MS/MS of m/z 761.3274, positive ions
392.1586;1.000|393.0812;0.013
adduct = [2M+Na]+
neutral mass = 369.1689
formula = C20H23N3O4
fragments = 392.1586 C20H23N3NaO4+
instrument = Bruker timsTOF Pro 2
collision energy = 20 eV
ccs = 276.3
